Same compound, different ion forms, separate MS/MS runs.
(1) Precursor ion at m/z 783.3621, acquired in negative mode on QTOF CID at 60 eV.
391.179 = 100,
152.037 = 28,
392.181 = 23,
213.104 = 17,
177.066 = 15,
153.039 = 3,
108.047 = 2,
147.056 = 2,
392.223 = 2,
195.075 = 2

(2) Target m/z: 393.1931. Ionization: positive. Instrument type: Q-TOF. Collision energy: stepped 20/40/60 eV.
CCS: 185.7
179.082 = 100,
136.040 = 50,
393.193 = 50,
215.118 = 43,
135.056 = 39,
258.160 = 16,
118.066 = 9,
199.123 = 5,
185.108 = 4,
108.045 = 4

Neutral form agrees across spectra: 392.1847 from 783.3621 as [2M-H]-; 392.1858 from 393.1931 as [M+H]+.
Q: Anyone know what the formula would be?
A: C22H24N4O3
Q: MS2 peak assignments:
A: from the [M+H]+ precursor, 258.160 C15H20N3O+; 215.118 C13H15N2O+; 179.082 C9H11N2O2+; 136.040 C7H6NO2+; 135.056 C7H7N2O+
Q: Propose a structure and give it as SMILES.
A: Cc1cc(=O)c(C(=O)N2CCOCC2c2c(C)nn(-c3ccccc3)c2C)c[nH]1
